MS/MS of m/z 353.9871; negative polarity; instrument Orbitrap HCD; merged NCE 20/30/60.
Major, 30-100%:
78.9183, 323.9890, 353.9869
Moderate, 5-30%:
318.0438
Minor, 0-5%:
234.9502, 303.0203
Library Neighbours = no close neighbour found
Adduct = [M-H]-
Neutral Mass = 354.9956
Formula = C16H10BrN3O2
Fragments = 323.9890 C16H9BrN2O-; 78.9183 Br-
Class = Organoheterocyclic compounds > Indoles and derivatives > Hydroxyindoles
Smiles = O=Nc1c(-c2c(O)[nH]c3cc(Br)ccc23)[nH]c2ccccc12
